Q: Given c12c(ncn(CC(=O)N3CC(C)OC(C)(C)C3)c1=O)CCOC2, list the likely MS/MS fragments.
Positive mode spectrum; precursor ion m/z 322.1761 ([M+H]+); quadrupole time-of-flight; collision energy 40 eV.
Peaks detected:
112.113  22;
128.108  22;
135.056  18;
142.123  100;
165.067  17;
193.062  16;
292.166  92;
322.177  29
CCS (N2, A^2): 181.4
